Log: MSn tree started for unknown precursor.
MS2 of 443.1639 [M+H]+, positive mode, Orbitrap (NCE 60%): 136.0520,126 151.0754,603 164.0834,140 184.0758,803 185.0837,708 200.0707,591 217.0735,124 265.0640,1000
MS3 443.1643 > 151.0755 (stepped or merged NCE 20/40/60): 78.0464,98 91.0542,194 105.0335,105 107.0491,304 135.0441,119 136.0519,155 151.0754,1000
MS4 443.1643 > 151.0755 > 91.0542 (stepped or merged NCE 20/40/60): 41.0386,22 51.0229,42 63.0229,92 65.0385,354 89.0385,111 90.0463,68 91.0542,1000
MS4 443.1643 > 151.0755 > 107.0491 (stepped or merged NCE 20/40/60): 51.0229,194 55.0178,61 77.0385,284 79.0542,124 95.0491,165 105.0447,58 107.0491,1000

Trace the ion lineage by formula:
C23H27N2O5S+ -(C14H16N2O3S)-> C9H11O2+ -(C2H4O2)-> C7H7+
C23H27N2O5S+ -(C14H16N2O3S)-> C9H11O2+ -(C2H4O)-> C7H7O+
Formula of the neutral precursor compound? C23H26N2O5S. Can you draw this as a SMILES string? O=S(=O)(NC(C)Cc1ccc(OC)c(OC)c1)c1cc2c3c(c1)c(C)cc(=O)n3CC2.
